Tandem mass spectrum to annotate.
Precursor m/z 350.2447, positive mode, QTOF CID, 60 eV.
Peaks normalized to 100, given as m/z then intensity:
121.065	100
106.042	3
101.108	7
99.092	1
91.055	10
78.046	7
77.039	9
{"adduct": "[M+H]+", "formula": "C19H31N3O3", "smiles": "COc1ccc(COCC(=O)NCC(C)(C)N2CCN(C)CC2)cc1"}
